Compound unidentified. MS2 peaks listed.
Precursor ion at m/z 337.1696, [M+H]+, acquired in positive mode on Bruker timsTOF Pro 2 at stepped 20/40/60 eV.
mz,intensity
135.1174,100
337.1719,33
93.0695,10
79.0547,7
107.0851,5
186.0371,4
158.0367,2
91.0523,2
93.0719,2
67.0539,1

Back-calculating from [M+H]+, 337.1696 - 1.0073 yields a neutral mass of 336.1623 Da.
formula_candidates=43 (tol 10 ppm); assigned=C16H24N4O2S; error=+1.0 ppm; rdbe=7
Identify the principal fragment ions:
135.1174 C10H15+, loss of C6H10N4O2S
107.0851 C8H11+, loss of C8H14N4O2S
93.0695 C7H9+, loss of C9H16N4O2S
79.0547 C6H7+, loss of C10H18N4O2S
The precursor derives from N-(adamantan-1-yl)-2-[(4-methyl-5-oxo-4,5-dihydro-1H-1,2,4-triazol-3-yl)sulfanyl]propanamide (C16H24N4O2S), SMILES CC(Sc1n[nH]c(=O)n1C)C(=O)NC12CC3CC(CC(C3)C1)C2.
